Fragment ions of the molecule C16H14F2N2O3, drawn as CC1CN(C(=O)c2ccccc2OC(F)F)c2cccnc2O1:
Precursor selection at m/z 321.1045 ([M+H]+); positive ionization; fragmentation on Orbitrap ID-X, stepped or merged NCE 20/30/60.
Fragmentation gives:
mz_values = { 171.025, 123.024, 123.035, 113.039, 321.105, 121.028, 93.033, 86.096, 121.039 };
intensity_values = { 100, 56, 21, 15, 12, 6, 2, 2, 2 };
assignment = ["C8H5F2O2+", "C7H4FO+", "", "", "C16H15F2N2O3+", "C7H5O2+", "C6H5O+", "", "C6H5N2O+"]
